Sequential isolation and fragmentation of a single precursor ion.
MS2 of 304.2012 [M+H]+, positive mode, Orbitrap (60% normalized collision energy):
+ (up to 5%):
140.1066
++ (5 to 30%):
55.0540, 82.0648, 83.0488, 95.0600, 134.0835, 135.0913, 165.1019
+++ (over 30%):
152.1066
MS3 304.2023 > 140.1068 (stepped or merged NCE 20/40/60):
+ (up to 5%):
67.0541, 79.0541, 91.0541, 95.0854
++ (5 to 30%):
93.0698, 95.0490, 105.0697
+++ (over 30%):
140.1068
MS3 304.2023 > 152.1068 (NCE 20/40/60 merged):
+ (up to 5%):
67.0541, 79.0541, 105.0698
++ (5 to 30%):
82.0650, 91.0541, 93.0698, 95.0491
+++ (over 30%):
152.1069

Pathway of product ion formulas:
C17H26N3O2+ -(C9H12N2O)-> C8H14NO+
C17H26N3O2+ -(C8H12N2O)-> C9H14NO+
{"formula": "C17H25N3O2", "smiles": "c1cc(C2OCCC2CN2CC3CC4CC3C2C4O)n(C)n1"}
